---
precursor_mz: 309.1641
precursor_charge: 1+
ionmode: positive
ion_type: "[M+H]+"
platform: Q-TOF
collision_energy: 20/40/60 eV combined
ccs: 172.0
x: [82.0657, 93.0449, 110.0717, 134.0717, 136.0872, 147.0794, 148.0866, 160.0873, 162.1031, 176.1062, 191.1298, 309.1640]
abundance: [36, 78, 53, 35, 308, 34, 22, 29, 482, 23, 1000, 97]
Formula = C14H18F2N6
Smiles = n1ccc(C)nc1N1CCN(Cc2nccn2C(F)F)CC1
